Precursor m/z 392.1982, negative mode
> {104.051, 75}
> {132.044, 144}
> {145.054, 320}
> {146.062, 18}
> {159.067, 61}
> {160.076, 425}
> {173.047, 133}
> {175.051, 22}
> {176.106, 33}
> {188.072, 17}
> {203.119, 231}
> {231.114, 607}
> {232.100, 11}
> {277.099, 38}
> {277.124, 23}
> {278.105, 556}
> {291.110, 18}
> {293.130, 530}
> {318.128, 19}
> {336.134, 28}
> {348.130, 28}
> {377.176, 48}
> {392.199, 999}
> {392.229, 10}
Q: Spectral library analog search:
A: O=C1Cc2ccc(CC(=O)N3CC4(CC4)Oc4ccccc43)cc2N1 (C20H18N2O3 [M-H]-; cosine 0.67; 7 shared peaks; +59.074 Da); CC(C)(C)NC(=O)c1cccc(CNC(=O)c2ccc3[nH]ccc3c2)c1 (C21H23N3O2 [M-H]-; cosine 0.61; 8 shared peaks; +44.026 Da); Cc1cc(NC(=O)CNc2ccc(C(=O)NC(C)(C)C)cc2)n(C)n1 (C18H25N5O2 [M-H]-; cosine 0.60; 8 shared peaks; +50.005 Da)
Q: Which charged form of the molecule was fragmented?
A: [M-H]-
Q: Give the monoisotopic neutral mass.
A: 393.2052
Q: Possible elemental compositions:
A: C23H27N3O3 (+0.6 ppm), C11H30F2N7O4P (-2.6 ppm), C21H26F3N3O (+6.8 ppm), C12H27N9O6 (-7.5 ppm); 62 CHNOPSFCl formulas within 10 ppm
Q: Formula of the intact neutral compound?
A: C23H27N3O3
Q: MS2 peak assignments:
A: 293.130 C18H17N2O2-, 278.105 C17H14N2O2-, 231.114 C13H15N2O2-, 203.119 C12H15N2O-, 173.047 C10H7NO2-, 160.076 C10H10NO-, 145.054 C9H7NO-, 132.044 C8H6NO-
Q: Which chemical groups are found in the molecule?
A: amide; lactam; benzene ring
Q: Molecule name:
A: N-({3-[(butan-2-yl)carbamoyl]phenyl}methyl)-3,3-dimethyl-2-oxo-2,3-dihydro-1H-indole-6-carboxamide
Q: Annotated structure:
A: O=C1Nc2cc(C(=O)NCc3cccc(C(=O)NC(C)CC)c3)ccc2C1(C)C
Q: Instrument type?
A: Bruker timsTOF Pro 2
Q: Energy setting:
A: 40 eV
Q: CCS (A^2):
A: 194.8
